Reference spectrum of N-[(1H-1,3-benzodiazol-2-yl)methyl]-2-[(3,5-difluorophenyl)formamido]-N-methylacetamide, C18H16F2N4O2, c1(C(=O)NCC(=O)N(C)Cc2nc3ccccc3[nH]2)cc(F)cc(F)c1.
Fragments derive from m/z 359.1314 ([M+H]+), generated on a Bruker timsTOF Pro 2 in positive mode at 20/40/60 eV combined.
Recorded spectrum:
[359.132 46],[170.041 2],[162.103 46],[141.015 32],[131.061 100]
[119.061 26],[113.020 7],[104.050 8],[77.039 3]
